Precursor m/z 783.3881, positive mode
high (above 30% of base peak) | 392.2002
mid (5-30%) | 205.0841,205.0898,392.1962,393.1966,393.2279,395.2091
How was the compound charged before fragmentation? [2M+H]+
What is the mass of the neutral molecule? 391.1896
Elemental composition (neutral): C23H25N3O3
Instrument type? Bruker timsTOF Pro 2
Collision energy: 40 eV
Collision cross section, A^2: 285.4
